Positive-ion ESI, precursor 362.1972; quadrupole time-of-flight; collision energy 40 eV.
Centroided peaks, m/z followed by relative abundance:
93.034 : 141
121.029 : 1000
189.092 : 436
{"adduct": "[M+H]+", "formula": "C20H27NO5", "smiles": "C1COCCC1N(CCC(=O)O)C(=O)c1cccc(OC2CCCC2)c1"}
